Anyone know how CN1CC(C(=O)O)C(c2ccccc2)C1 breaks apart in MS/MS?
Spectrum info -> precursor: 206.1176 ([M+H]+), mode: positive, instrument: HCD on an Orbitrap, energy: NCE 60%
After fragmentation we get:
**s over 30%** 145.0648, 117.0697, 115.0541, 91.0540, 44.0493
**m 5 to 30%** 144.0807, 134.0963, 129.0697, 128.0619, 127.0541, 119.0728, 103.0539, 55.0176, 42.0337
**w up to 5%** 158.0963
